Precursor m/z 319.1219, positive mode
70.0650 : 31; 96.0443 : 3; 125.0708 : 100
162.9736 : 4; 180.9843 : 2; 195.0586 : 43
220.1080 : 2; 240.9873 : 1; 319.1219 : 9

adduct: [M+H]+
neutral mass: 318.1150
formula: C15H18N4O2S
diagnostic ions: 70.0650 = pyrrolinium (proline/pyrrolidine immonium)
smiles: Cc1cc(OC2CCN(C(=O)Nc3cccs3)C2)nc(C)n1
instrument: Orbitrap ID-X
collision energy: NCE 20
